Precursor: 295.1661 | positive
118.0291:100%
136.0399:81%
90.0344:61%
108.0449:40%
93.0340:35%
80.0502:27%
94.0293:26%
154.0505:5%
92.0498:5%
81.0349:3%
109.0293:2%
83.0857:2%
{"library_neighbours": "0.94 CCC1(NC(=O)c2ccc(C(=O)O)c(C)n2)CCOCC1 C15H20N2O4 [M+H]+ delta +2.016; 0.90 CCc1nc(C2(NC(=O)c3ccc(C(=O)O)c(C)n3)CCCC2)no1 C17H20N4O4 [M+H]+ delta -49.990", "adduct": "[M+H]+", "neutral_mass": "294.1580", "candidate_formulas": "C15H28ClFS (+1.3 ppm), C15H22N2O4 (+2.9 ppm), C9H23N6O3P (+6.5 ppm); 22 CHNOPSFCl formulas within 10 ppm", "formula": "C15H22N2O4", "fragments": "136.0399 C7H6NO2+; 118.0291 C7H4NO+; 108.0449 C6H6NO+; 94.0293 C5H4NO+; 92.0498 C6H6N+; 90.0344 C6H4N+; 80.0502 C5H6N+", "smiles": "COC(CNC(=O)c1ccc(C(=O)O)c(C)n1)C(C)(C)C", "instrument": "Bruker timsTOF Pro 2", "collision_energy": "60 eV", "ccs": "173.3"}
